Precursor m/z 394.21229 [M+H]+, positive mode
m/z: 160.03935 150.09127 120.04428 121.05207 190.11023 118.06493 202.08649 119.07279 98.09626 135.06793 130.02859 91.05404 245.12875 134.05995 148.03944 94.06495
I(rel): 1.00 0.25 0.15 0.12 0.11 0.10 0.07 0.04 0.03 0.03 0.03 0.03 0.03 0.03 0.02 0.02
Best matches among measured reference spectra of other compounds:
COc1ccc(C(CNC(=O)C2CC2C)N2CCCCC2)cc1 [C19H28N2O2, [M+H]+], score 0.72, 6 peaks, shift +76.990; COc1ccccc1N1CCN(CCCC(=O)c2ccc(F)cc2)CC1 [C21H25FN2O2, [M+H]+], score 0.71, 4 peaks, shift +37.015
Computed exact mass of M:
393.2052
Candidate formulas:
C23H27N3O3 (-0.6 ppm), C17H28N7O2P (+2.0 ppm), C12H29F2N5O7 (+3.8 ppm), C21H32NO4P (-4.8 ppm), C13H28ClF4N7 (+4.9 ppm); 32 CHNOPSFCl formulas within 5 ppm
What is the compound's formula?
C23H27N3O3
Can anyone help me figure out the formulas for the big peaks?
202.08649 C12H12NO2+; 190.11023 C11H14N2O+; 160.03935 C9H6NO2+; 150.09127 C9H12NO+; 121.05207 C7H7NO+; 120.04428 C7H6NO+; 119.07279 C8H9N+; 118.06493 C8H8N+
rdbe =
12
Which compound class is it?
Piperazines
Annotation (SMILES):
COc1ccccc1N1CCN(CCCCN2C(=O)c3ccccc3C2=O)CC1
Instrument:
Orbitrap ID-X
Which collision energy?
NCE 60%
